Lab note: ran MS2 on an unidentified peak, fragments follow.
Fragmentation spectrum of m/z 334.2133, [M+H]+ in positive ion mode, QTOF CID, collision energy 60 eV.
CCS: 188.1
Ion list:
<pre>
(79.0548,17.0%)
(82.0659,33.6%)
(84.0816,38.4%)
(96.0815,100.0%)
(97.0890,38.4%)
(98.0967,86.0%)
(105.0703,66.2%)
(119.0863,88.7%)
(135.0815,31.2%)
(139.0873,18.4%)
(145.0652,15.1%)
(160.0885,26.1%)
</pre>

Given [M+H]+, one obtains M = 334.2133 - 1.0073 = 333.2060 Da.
The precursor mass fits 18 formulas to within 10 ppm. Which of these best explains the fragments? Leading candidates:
C18H27N3O3 +2.3 ppm, 100%
C12H28N7O2P +5.4 ppm, 97%
C11H24FN9O2 +7.0 ppm, 97%
C13H25F2N7O -8.5 ppm, 100%
C23H27NO -9.7 ppm, 97%
Rather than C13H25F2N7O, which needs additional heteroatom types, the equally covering C18H27N3O3 is selected (+2.3 ppm, RDBE 7).
Consistent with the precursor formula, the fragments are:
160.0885 C9H10N3+, loss of C9H18O3
135.0815 C9H11O+, loss of C9H17N3O2
119.0863 C9H11+, loss of C9H17N3O3
105.0703 C8H9+, loss of C10H19N3O3
98.0967 C6H12N+, loss of C12H16N2O3
97.0890 C6H11N+, loss of C12H17N2O3
96.0815 C6H10N+, loss of C12H18N2O3
84.0816 C5H10N+, loss of C13H18N2O3; tetrahydropyridinium (piperidine type)
82.0659 C5H8N+, loss of C13H20N2O3
Verdict: 1-{3-[4-(2,5-dimethylphenoxy)piperidin-1-yl]propanoyl}-3-methylurea, formula C18H27N3O3, SMILES CNC(=O)NC(=O)CCN1CCC(Oc2cc(C)ccc2C)CC1.
